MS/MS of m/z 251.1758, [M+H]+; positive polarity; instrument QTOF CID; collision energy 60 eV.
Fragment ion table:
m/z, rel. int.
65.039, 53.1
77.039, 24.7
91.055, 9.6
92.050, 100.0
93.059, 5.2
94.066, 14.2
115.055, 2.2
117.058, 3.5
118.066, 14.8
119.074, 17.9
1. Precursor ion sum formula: C14H23N2O2+
2. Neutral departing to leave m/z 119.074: C6H14NO2
3. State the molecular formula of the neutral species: C14H22N2O2
4. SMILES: CCC(CO)NC(=O)c1cccc(NC(C)C)c1
5. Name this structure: N-(1-hydroxybutan-2-yl)-3-[(propan-2-yl)amino]benzamide
